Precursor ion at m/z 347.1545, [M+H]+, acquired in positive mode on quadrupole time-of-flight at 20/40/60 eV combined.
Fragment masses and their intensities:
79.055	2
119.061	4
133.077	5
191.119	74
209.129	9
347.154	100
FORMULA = C17H22N4O2S
SMILES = Cc1csc(N(C)C(=O)c2cc(N3CC(C)OC(C)C3)ccn2)n1
